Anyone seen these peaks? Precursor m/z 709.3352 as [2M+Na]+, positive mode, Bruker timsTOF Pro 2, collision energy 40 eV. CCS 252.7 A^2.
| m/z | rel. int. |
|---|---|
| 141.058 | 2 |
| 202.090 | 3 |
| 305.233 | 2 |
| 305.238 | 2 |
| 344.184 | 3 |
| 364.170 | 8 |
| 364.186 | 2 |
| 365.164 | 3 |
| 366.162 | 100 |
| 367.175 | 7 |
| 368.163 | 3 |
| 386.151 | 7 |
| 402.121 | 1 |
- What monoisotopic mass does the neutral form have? 343.1718
- Which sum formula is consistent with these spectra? C19H25N3OS
- Structure, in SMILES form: Cc1csc(C(C)(C)NCC(=O)NC2(c3ccccc3)CCC2)n1
